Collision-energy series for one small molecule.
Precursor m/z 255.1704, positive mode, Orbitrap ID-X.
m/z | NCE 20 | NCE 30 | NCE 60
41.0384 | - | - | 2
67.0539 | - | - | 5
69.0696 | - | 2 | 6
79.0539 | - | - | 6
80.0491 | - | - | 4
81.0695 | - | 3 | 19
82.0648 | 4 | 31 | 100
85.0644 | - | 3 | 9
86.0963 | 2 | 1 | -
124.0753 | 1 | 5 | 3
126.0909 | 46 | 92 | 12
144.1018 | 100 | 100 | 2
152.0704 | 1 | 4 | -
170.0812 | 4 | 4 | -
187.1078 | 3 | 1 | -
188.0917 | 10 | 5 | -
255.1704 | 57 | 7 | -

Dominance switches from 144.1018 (C7H14NO2+) to 82.0648 (C5H8N+) across the collision energy range.
adduct	[M+H]+
formula	C13H22N2O3
smiles	O=C(O)CCC1CCN(C(=O)NC2CCCC2)C1
